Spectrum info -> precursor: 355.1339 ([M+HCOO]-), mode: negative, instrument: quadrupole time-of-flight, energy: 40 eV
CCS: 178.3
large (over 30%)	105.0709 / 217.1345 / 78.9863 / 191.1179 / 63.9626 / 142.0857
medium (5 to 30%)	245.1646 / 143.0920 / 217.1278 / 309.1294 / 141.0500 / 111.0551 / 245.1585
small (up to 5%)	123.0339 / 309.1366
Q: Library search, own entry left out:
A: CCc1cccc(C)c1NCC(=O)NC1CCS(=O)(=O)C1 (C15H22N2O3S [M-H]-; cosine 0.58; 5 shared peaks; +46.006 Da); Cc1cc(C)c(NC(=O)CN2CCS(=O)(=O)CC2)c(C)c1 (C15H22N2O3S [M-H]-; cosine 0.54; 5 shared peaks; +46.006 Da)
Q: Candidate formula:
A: C15H22N2O3S
Q: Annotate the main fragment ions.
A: 245.1646 C15H21N2O-; 191.1179 C11H15N2O-; 111.0551 C5H7N2O-; 105.0709 C8H9-; 78.9863 CH3O2S-; 63.9626 O2S-
Q: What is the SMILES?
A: CC(C(=O)NCCN1CCS(=O)(=O)CC1)c1ccccc1
Q: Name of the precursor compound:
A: N-[2-(1,1-dioxo-1lambda6-thiomorpholin-4-yl)ethyl]-2-phenylpropanamide
